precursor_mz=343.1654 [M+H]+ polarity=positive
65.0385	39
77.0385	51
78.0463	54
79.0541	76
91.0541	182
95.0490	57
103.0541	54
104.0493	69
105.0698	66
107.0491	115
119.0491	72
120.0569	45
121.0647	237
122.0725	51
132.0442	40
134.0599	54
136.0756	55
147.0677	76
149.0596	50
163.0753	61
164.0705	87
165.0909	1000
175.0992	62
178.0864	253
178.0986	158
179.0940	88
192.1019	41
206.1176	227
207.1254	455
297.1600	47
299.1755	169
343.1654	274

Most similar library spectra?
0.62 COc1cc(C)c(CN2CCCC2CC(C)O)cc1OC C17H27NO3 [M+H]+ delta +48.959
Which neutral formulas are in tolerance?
C19H22N2O4 (+0.5 ppm), C12H19F5N6 (-3.0 ppm), C14H23ClN6O2 (+3.0 ppm), C17H27O5P (-4.3 ppm), C12H19FN8O3 (+5.0 ppm); 29 CHNOPSFCl formulas within 5 ppm
Best-fit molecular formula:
C19H22N2O4
What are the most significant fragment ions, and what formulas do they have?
299.1755 C18H23N2O2+, 207.1254 C12H17NO2+, 206.1176 C12H16NO2+, 178.0986 C11H14O2+, 178.0864 C10H12NO2+, 165.0909 C10H13O2+, 121.0647 C8H9O+, 91.0541 C7H7+
Elucidated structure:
c12cc(OC)c(OC)cc1CCN(C(C(=O)O)c1cccnc1)CC2
Instrument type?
Orbitrap ID-X, MSn scans merged into one pseudo-MS2
Energy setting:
NCE 20/30/40/60 merged
